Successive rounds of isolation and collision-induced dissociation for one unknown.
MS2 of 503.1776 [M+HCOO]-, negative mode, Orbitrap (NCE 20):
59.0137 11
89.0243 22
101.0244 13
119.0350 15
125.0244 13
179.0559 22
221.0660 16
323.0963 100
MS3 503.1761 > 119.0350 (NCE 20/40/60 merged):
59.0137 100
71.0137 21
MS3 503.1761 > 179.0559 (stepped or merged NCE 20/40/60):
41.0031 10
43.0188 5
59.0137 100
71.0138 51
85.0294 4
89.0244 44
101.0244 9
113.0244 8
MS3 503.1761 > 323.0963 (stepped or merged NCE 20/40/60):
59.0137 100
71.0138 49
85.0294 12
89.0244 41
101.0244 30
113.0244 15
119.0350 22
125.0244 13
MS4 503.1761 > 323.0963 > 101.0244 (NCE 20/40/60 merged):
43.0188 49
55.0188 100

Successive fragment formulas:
C22H31O13- -(C18H24O9)-> C4H7O4-
C22H31O13- -(C16H20O7)-> C6H11O6-
C22H31O13- -(C10H12O3)-> C12H19O10- -(C8H14O7)-> C4H5O3-
formula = C21H30O11
class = Carbohydrates and carbohydrate conjugates
smiles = OC1C(COC2OC(CO)C(O)C(O)C2O)OC(Oc2ccc(CC=C)cc2)C(O)C1O
name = 2-(hydroxymethyl)-6-[[3,4,5-trihydroxy-6-(4-prop-2-enylphenoxy)oxan-2-yl]methoxy]oxane-3,4,5-triol
